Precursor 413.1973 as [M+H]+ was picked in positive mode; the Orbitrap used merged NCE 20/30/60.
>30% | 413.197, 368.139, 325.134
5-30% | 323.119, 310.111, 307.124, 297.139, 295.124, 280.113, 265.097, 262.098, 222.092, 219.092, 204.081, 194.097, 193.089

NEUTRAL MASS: 412.1899
FORMULA: C25H24N4O2
PRECURSOR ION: C25H25N4O2+
FRAGMENTS: 368.139 C23H18N3O2+; 325.134 C22H17N2O+; 310.111 C21H14N2O+; 297.139 C21H17N2+; 194.097 C14H12N+
NEUTRAL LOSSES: C2H7N (dimethylamine or ethylamine) to 368.139
SMILES: CN(C)Cc1cccc(N=C(c2ccccc2)c2c(O)[nH]c3cc(C(N)=O)ccc23)c1
